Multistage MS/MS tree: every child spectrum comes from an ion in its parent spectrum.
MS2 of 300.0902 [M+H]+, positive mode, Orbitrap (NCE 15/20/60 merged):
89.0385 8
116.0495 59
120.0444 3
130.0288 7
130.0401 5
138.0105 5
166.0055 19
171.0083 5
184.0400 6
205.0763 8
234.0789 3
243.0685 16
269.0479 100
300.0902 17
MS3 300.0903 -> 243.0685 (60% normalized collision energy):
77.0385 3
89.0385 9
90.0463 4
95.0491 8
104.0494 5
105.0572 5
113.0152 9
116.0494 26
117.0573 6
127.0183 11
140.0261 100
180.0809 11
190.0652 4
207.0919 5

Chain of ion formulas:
C16H15ClN3O+ -(C2H3NO)-> C14H12ClN2+
{"formula": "C16H14ClN3O", "smiles": "CNC(=O)c1cc(Cl)ccc1NCc1ccc(C#N)cc1"}
